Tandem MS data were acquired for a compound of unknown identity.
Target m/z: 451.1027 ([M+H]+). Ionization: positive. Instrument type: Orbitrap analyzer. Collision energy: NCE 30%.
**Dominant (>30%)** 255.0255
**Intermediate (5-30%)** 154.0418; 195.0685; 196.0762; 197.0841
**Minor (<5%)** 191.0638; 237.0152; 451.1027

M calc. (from [M+H]+): 451.1027 - 1.0073 = 450.0954 Da
Filtering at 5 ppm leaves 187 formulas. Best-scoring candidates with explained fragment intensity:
C19H15N8O4P +0.1 ppm, 100%
C20H15ClN8O3 -0.3 ppm, 100%
C20H14F4N4O4 +0.7 ppm, 100%
C20H23ClN4O2S2 +0.7 ppm, 100%
Fragments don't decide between C20H23ClN4O2S2 and C19H15N8O4P here. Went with C20H23ClN4O2S2 (+0.7 ppm, RDBE 11).
With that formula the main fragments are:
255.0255 C10H11N2O2S2+, loss of C10H13ClN2
197.0841 C10H14ClN2+, loss of C10H10N2O2S2
195.0685 C10H12ClN2+, loss of C10H12N2O2S2
154.0418 C8H9ClN+, loss of C12H15N3O2S2
Matched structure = 1-(3-CHLOROPHENYL)-4-{[2,5-DIMETHYL-4-(3-METHYL-1H-PYRAZOL-5-YL)THIOPHEN-3-YL]SULFONYL}PIPERAZINE, C20H23ClN4O2S2, Cc1cc(-c2c(C)sc(C)c2S(=O)(=O)N2CCN(c3cccc(Cl)c3)CC2)n[nH]1
